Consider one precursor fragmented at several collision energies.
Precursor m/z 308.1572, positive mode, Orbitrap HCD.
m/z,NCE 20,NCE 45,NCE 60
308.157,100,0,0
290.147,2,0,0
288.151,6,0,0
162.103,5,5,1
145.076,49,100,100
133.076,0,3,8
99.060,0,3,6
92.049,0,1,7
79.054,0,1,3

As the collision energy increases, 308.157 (C16H20F2N3O+) gives way to 145.076 (C9H9N2+) as the dominant ion.
1. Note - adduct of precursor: [M+H]+
2. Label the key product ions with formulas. 145.076 C9H9N2+
3. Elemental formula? C16H19F2N3O
4. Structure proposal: O=C(NCCc1nc2ccccc2[nH]1)C1CCCC(F)(F)C1
